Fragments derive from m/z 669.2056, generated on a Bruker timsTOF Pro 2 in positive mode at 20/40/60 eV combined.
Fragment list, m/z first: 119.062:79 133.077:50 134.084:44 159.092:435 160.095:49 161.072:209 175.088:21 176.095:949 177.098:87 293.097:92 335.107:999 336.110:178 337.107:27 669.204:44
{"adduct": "[2M+H]+", "neutral_mass": "334.0987", "formula": "C16H18N2O4S", "fragments": "176.095 C10H12N2O+; 161.072 C9H9N2O+; 159.092 C10H11N2+", "smiles": "Cc1cc(S(=O)(=O)N2c3ccccc3NC(=O)CC2C)c(C)o1"}
